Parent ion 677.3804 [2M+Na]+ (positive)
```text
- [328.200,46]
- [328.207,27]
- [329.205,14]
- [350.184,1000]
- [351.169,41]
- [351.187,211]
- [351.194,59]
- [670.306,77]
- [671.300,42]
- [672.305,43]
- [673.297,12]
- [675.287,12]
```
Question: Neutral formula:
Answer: C19H25N3O2
Question: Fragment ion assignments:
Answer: 350.184 C19H25N3NaO2+
Question: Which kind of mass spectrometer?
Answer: Bruker timsTOF Pro 2
Question: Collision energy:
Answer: 40 eV
Question: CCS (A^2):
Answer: 277.7
